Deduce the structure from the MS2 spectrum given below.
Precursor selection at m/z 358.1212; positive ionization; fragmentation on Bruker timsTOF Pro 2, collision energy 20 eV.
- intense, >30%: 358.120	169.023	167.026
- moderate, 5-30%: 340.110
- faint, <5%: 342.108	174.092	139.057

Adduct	[M+H]+
Precursor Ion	C20H21ClNO3+
Neutral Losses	H2O (water) to 340.110
Formula	C20H20ClNO3
Groups	carboxylic acid, amide, benzene ring, pyrrolidine, aryl chloride
Smiles	Cc1cc(Cl)c(C(=O)N2CC(C(=O)O)C(c3ccccc3)C2)cc1C
Name	rac-(3R,4R)-1-(2-chloro-4,5-dimethylbenzoyl)-4-phenylpyrrolidine-3-carboxylic acid
